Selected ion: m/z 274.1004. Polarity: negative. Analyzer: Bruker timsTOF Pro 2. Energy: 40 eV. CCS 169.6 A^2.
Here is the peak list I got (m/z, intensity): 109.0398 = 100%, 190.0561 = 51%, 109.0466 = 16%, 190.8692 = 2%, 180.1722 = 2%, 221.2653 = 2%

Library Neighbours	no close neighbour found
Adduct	[M-H]-
Candidate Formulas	C8H20Cl2FN5 (-1.1 ppm), C14H14FN3O2 (+2.4 ppm), C11H18ClF4N (+4.7 ppm), C8H16F3N3O4 (-5.9 ppm), C7H19F2N5S2 (+9.8 ppm); 23 CHNOPSFCl formulas within 10 ppm
Formula	C14H14FN3O2
Precursor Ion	C14H13FN3O2-
Fragments	109.0466 C7H6F-; 109.0398 C5H5N2O-
Smiles	Cc1cc(F)cc(C(=O)NCc2nnc(C3CC3)o2)c1
